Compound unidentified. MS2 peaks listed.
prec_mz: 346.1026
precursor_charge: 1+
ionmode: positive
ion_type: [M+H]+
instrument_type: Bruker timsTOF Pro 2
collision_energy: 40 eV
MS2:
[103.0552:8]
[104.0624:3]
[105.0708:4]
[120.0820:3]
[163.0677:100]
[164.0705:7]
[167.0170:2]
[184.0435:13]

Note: [M+H]+ assumed; M = 346.1026 - 1.0073 = 345.0953 Da.
Formula: C17H16FN3O2S, +1.7 ppm, RDBE 11 (one of 82 candidates at 10 ppm).
Going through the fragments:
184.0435 C8H10NO2S+, loss of C9H7FN2
163.0677 C9H8FN2+, loss of C8H9NO2S
What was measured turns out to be c1(S(N)(=O)=O)cccc(C(C)Nc2ccnc3cc(F)ccc23)c1, i.e. C17H16FN3O2S.
